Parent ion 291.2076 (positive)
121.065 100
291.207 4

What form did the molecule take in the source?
[M+H]+
Formula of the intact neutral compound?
C17H26N2O2
Hydrogen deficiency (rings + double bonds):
6
Tentative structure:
COc1ccc(CNCCC(=O)NC2CCCCC2)cc1
Instrument:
Bruker timsTOF Pro 2
CE:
20 eV
Collision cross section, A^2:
180.9
